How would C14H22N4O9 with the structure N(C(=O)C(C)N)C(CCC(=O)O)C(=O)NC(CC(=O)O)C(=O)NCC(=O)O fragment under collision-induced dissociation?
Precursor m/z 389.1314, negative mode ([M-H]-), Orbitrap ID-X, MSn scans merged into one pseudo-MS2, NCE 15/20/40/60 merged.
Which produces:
389.130 | 0.142 C14H21N4O9-
371.119 | 0.882 C14H19N4O8-
353.109 | 0.111 C14H17N4O7-
216.098 | 1.000 C8H14N3O4-
198.088 | 0.578 C8H12N3O3-
180.078 | 0.096 C8H10N3O2-
172.109 | 0.069 C7H14N3O2-
154.015 | 0.234 C6H4NO4-
128.035 | 0.040 C5H6NO3-
127.088 | 0.054 C6H11N2O-
127.051 | 0.338 C5H7N2O2-
110.025 | 0.144 C5H4NO2-
109.041 | 0.057 C5H5N2O-
87.056 | 0.105 C3H7N2O-
82.030 | 0.091 C4H4NO-
41.998 | 0.183 CNO-
